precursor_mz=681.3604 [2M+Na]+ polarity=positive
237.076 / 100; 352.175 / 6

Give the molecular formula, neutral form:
C17H23N5O2
Main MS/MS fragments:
352.175 C17H23N5NaO2+, 237.076 C11H10N4NaO+
Please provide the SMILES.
Cc1ccnc(-n2nc(C)cc2NC(=O)N2CC(C)CC(O)C2)c1
Compound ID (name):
rac-(3R,5S)-3-hydroxy-5-methyl-N-[3-methyl-1-(4-methylpyridin-2-yl)-1H-pyrazol-5-yl]piperidine-1-carboxamide
MS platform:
Bruker timsTOF Pro 2
CE:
60 eV
Collision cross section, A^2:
244.7
